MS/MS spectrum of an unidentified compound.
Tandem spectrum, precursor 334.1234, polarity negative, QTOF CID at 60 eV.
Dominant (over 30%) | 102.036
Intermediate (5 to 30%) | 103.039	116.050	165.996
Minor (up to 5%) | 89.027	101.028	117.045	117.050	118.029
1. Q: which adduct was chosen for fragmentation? [M-H]-
2. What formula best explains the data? C16H21N3O3S
3. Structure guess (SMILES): CC(NS(=O)(=O)c1cccc(C#N)c1)C(=O)N1CCCCC1C
